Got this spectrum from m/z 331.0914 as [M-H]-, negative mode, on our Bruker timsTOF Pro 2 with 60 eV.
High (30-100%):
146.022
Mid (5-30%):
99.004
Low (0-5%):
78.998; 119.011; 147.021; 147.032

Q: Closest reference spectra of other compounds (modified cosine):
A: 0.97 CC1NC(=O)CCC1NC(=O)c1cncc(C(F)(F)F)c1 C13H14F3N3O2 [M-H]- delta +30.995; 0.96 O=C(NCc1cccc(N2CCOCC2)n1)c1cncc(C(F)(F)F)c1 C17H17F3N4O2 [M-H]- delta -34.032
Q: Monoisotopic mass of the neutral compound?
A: 332.0984
Q: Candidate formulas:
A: C14H15F3N2O4 (+0.9 ppm), C10H20ClF2N4O2P (+1.9 ppm), C12H26ClO4PS (+2.7 ppm), C12H23ClF2N2S2 (+8.3 ppm); 80 CHNOPSFCl formulas within 10 ppm
Q: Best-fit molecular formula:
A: C14H15F3N2O4
Q: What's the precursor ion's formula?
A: C14H14F3N2O4-
Q: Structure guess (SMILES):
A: O=C(O)CC1(NC(=O)c2cncc(C(F)(F)F)c2)CCOCC1
